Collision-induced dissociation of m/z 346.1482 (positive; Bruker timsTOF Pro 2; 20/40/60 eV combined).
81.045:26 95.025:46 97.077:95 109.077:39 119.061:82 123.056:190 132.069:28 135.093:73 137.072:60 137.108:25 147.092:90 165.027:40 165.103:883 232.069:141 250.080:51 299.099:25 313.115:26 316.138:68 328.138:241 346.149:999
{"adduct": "[M+H]+", "candidate_formulas": "C17H17F2N5O (+2.3 ppm), C17H25F2NS2 (+3.7 ppm), C18H26Cl2FN (-5.0 ppm), C13H24N5O2PS (+6.1 ppm); 55 CHNOPSFCl formulas within 10 ppm", "formula": "C17H17F2N5O", "precursor_ion": "C17H18F2N5O+", "smiles": "CCn1ccnc1C1OCCC1Nc1ncnc2cc(F)c(F)cc12"}
